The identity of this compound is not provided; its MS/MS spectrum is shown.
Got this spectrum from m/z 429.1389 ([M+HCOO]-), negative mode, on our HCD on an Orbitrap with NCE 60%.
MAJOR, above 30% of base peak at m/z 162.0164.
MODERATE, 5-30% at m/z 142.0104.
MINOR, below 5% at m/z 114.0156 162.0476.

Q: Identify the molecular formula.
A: C17H19F3N4O3
Q: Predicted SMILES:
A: CC1Cc2c(C(=O)NCCOc3ncccc3C(F)(F)F)n[nH]c2C(C)O1
